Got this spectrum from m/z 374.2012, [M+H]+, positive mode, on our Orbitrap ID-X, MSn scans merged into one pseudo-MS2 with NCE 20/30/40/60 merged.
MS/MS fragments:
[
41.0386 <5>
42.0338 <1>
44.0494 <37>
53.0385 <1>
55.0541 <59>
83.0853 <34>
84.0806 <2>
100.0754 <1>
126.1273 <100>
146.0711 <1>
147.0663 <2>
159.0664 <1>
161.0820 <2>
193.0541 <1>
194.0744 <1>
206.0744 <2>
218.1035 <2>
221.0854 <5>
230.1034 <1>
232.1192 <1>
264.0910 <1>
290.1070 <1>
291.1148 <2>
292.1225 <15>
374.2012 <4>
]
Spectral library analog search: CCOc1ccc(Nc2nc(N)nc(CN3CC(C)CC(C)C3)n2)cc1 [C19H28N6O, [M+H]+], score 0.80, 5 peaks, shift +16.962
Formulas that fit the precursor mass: C20H33Cl2NO (0.0 ppm), C19H27N5OS (+0.8 ppm), C18H29ClFN3O2 (+1.9 ppm), C14H22F3N9 (-3.0 ppm); 27 CHNOPSFCl formulas within 5 ppm
Composition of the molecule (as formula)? C19H27N5OS
Write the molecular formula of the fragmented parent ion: C19H28N5OS+
Structure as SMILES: CN(Cc1nc(-c2ccc(N3CCSCC3)nc2)no1)C1CCCCC1
